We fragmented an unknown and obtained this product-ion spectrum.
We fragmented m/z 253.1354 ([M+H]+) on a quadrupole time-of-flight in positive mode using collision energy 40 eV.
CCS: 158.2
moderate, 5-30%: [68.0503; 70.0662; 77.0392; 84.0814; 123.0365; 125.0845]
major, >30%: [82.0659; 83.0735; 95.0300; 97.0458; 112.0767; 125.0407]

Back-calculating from [M+H]+, 253.1354 - 1.0073 yields a neutral mass of 252.1281 Da.
At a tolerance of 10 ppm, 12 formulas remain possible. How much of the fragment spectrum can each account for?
C13H17FN2O2 +2.8 ppm, 98%
C13H20N2OS -6.0 ppm, 63%
C16H16N2O +7.4 ppm, 63%
C6H14F2N8O +9.0 ppm, 80%
Consensus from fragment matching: C13H17FN2O2 (+2.8 ppm error, RDBE 6).
Can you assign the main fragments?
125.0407 C7H6FO+, loss of C6H12N2O
112.0767 C6H10NO+, loss of C7H8FNO
95.0300 C6H4F+, loss of C7H14N2O2
83.0735 C5H9N+, loss of C8H9FNO2
82.0659 C5H8N+, loss of C8H10FNO2
Bond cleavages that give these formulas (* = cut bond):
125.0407 *COc1ccc(F)cc1
95.0300 *c1ccc(F)cc1
83.0735 *CC1CCN(*)C1
82.0659 *CC1CCN(*)C1
Everything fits C1CC(CN)CN1C(=O)COc1ccc(F)cc1, a C13H17FN2O2 molecule.
